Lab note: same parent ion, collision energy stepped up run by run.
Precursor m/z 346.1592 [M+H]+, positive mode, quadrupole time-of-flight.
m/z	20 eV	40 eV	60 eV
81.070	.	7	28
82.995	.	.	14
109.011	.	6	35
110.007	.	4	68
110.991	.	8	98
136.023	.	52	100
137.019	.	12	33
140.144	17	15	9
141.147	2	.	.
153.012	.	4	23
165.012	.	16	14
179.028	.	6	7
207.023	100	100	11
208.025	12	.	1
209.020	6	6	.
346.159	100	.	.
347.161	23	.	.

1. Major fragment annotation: 165.012 C7H5N2OS+; 153.012 C6H5N2OS+; 140.144 C9H18N+; 137.019 C6H5N2S+; 82.995 C4H3S+; 81.070 C6H9+
2. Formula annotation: C18H23N3O2S
3. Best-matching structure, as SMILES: O=C(CCc1nnc(-c2ccsc2)o1)N1CCCC2CCCCC21
